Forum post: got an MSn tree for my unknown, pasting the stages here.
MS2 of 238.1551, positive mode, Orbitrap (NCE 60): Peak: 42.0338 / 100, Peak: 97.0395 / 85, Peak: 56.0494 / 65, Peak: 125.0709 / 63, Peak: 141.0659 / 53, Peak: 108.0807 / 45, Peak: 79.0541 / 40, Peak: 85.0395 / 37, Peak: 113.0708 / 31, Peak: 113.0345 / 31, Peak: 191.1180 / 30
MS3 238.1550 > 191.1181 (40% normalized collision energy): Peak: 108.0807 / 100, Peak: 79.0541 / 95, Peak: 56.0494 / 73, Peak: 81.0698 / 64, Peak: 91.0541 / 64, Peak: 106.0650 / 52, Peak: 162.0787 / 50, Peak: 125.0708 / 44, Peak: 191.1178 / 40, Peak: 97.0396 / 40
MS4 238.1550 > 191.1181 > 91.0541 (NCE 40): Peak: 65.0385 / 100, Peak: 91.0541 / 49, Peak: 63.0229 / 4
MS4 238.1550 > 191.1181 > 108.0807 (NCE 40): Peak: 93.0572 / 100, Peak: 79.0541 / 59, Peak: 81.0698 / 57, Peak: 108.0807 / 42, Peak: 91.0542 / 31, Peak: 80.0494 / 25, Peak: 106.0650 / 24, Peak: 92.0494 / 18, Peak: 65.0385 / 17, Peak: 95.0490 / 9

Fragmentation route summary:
C12H20N3O2+ -(CH5NO)-> C11H15N2O+ -(C4H8N2O)-> C7H7+
C12H20N3O2+ -(CH5NO)-> C11H15N2O+ -(C4H5NO)-> C7H10N+
Which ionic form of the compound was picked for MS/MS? [M+H]+
Deduce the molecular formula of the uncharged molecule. C12H19N3O2
Resolved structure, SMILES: CCn1cc2c(n1)C(O)CC1(CCNCC1)O2
